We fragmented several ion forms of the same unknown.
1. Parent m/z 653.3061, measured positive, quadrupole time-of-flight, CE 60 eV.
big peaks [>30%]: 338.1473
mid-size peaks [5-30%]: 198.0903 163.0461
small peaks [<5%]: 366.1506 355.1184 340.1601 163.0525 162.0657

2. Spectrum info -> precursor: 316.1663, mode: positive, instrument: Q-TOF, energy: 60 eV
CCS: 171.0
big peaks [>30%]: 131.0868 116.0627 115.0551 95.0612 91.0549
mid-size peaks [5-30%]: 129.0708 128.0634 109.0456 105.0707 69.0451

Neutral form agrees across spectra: 315.1584 from 653.3061 as [2M+Na]+, 315.1590 from 316.1663 as [M+H]+.
Q: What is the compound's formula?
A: C17H21N3O3
Q: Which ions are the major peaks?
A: from the [2M+Na]+ precursor, 338.1473 C17H21N3NaO3+
Q: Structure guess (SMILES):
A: Cc1cccc(CC(CNC(=O)C(C)n2cccn2)C(=O)O)c1
